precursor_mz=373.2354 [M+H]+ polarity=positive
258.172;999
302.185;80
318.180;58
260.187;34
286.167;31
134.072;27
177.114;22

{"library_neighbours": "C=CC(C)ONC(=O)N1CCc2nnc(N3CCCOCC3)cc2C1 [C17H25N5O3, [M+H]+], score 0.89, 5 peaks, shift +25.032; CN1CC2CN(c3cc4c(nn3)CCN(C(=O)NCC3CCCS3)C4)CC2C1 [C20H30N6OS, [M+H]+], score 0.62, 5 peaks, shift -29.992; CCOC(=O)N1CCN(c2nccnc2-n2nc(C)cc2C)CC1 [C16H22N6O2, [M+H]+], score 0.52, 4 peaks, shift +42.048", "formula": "C19H28N6O2", "fragments": "318.180 C15H22N6O2+, 286.167 C15H20N5O+, 260.187 C14H22N5+, 258.172 C14H20N5+", "smiles": "C=CC(C)ONC(=O)N1CCc2nnc(N3CC4CN(C)CC4C3)cc2C1", "instrument": "Bruker timsTOF Pro 2", "collision_energy": "40 eV", "ccs": "197.1"}
